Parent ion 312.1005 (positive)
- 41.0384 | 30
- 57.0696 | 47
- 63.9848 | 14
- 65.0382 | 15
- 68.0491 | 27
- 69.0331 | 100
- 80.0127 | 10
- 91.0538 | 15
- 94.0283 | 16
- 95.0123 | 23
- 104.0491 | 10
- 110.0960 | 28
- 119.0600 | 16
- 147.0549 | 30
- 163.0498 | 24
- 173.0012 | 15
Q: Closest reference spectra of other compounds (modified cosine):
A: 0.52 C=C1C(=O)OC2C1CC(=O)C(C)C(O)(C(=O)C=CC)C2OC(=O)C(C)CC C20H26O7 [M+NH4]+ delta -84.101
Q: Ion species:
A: [M+H]+
Q: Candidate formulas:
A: C8H18ClN7O2S (+0.3 ppm), C11H19F2N3OS2 (-1.7 ppm), C16H14ClN5 (-1.8 ppm), C13H17N3O4S (-2.4 ppm), C21H13NO2 (-4.5 ppm); 25 CHNOPSFCl formulas within 5 ppm
Q: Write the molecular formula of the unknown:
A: C13H17N3O4S
Q: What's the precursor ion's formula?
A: C13H18N3O4S+
Q: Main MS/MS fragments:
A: 173.0012 C5H5N2O3S+, 163.0498 C8H7N2O2+, 147.0549 C8H7N2O+, 119.0600 C7H7N2+, 94.0283 C5H4NO+, 69.0331 C4H5O+, 57.0696 C4H9+, 41.0384 C3H5+
Q: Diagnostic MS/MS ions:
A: 57.0696 = butyl cation
Q: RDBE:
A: 7
Q: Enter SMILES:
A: CC(C)CNS(=O)(=O)c1ccc(-c2nnc(C3CC3)o2)o1
Q: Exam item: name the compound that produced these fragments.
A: 5-(5-CYCLOPROPYL-1,3,4-OXADIAZOL-2-YL)-N-(2-METHYLPROPYL)FURAN-2-SULFONAMIDE
Q: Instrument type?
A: Orbitrap ID-X
Q: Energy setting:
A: 60% (normalized)
